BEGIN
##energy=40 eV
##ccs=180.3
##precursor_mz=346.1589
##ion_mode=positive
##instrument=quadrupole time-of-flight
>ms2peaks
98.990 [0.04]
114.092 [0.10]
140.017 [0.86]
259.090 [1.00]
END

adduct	[M+H]+
neutral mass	345.1511
formula	C18H23N3O2S
groups	amide; tertiary amine; benzene ring; morpholine; thiazole
name	2,5-dimethyl-N-[2-(morpholin-4-yl)ethyl]-N-phenyl-1,3-thiazole-4-carboxamide
smiles	c1(C)nc(C(=O)N(CCN2CCOCC2)c2ccccc2)c(C)s1
